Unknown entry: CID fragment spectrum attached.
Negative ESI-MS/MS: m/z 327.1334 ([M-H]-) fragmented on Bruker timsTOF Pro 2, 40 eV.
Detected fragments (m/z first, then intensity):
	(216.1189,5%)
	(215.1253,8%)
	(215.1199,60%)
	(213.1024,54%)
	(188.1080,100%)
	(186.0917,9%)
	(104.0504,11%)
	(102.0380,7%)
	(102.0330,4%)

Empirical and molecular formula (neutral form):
C16H19F3N2O2
Connectivity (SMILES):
O=C(CC(F)(F)F)NCc1cccc(C(=O)N2CCCCC2)c1
What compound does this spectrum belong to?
3,3,3-trifluoro-N-{[3-(piperidine-1-carbonyl)phenyl]methyl}propanamide
